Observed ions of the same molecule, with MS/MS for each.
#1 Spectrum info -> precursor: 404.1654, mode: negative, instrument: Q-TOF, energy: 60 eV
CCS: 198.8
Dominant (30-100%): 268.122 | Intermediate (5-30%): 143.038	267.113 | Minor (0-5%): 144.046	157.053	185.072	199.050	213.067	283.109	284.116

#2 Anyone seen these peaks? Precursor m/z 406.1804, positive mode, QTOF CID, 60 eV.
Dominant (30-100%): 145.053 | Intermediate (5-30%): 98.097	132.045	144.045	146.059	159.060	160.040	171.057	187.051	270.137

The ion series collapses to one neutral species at 405.1727 from 404.1654 as [M-H]-; 405.1731 from 406.1804 as [M+H]+.
1. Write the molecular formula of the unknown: C20H27N3O4S
2. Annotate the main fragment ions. from the [M-H]- precursor, 268.122 C16H16N2O2-, 267.113 C16H15N2O2-
3. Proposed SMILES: CCN(CC)S(=O)(=O)c1ccc2nc(O)cc(C(=O)N3CCCCCC3)c2c1
4. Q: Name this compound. 4-(azepane-1-carbonyl)-N,N-diethyl-2-hydroxyquinoline-6-sulfonamide
